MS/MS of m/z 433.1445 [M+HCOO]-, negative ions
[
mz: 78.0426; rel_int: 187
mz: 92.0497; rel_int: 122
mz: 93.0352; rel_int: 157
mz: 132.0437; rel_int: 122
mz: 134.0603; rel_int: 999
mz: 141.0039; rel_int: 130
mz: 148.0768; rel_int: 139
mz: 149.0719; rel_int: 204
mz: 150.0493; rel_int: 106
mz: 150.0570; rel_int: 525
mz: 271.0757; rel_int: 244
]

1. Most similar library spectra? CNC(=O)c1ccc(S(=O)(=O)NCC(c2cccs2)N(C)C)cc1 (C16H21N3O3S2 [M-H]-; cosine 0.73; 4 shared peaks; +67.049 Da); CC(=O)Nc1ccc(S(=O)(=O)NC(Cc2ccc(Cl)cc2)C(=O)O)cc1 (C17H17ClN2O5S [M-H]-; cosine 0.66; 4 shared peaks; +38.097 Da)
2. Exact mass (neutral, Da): 388.1457
3. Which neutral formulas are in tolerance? C14H30Cl2N4O2S (-0.9 ppm), C20H24N2O4S (+1.6 ppm), C22H26Cl2N2 (-2.6 ppm), C12H21ClN10O3 (-6.1 ppm), C16H17F5N6 (+7.2 ppm); 125 CHNOPSFCl formulas within 10 ppm
4. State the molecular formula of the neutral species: C20H24N2O4S
5. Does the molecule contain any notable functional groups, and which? amide; alcohol; sulfonamide; benzene ring
6. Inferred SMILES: CNC(=O)c1ccc(S(=O)(=O)N(CCCO)C2CCc3ccccc32)cc1
7. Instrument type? Bruker timsTOF Pro 2
8. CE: 60 eV
9. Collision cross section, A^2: 207.4
